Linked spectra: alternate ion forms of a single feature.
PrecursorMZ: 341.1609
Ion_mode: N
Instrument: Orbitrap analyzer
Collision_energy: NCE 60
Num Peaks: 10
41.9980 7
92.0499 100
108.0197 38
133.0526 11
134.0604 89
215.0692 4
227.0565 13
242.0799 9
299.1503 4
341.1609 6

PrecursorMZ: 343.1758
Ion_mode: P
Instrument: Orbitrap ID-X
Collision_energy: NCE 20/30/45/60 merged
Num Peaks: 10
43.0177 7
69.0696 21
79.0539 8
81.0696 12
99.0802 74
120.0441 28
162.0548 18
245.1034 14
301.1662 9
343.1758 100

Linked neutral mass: 342.1682 from 341.1609 as [M-H]-; 342.1685 from 343.1758 as [M+H]+
{"formula": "C18H22N4O3", "fragments": "from the [M+H]+ precursor, 245.1034 C12H13N4O2+; 162.0548 C9H8NO2+; 120.0441 C7H6NO+; 99.0802 C6H11O+; 69.0696 C5H9+", "smiles": "CC(=O)Nc1ccc(C(=O)Nc2cnn(CC3CCOCC3)c2)cc1"}
